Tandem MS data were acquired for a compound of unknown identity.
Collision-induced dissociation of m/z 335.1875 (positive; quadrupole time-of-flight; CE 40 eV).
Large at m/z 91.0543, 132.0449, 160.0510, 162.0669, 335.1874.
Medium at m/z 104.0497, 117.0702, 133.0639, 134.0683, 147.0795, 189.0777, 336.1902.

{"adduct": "[M+H]+", "formula": "C20H22N4O", "groups": "amide; benzene ring; piperidine", "smiles": "c1cc(C(=O)N2CCCC(Cc3ccccc3)C2)cc2c1nnn2C"}
